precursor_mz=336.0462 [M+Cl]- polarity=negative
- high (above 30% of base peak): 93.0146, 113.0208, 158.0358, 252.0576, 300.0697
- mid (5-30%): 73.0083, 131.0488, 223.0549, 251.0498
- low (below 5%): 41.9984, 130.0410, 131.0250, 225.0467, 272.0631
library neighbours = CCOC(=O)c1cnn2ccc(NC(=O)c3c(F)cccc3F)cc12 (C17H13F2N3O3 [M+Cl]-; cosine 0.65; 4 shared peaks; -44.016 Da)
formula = C14H9F2N5O
precursor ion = C14H9ClF2N5O-
fragments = 300.0697 C14H8F2N5O-, 130.0410 C7H4N3-, 113.0208 C6H3F2-, 93.0146 C6H2F-, 73.0083 C6H-
diagnostic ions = 41.9984 = cyanate
smiles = c1cc(NC(=O)c2ccc(F)cc2F)ccc1-n1cnnn1
instrument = Orbitrap ID-X, MSn scans merged into one pseudo-MS2
collision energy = NCE 15/20/40/60 merged
